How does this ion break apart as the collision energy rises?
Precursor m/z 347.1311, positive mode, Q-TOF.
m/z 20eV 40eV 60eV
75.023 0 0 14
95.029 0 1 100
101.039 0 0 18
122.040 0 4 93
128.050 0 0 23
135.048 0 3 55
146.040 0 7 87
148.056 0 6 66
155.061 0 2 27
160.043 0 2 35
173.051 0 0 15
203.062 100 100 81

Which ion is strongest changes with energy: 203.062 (C11H8FN2O+) at the low end, 95.029 (C6H4F+) at the high end.
{"adduct": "[M+H]+", "fragments": "203.062 C11H8FN2O+, 173.051 C10H6FN2+, 160.043 C9H5FN2+, 155.061 C10H7N2+, 146.040 C9H5FN+, 128.050 C9H6N+, 101.039 C8H5+, 95.029 C6H4F+", "formula": "C20H15FN4O", "smiles": "Cc1cn(-c2ccc(F)cc2)nc1C(=O)N1CCc2ccc(C#N)cc21"}
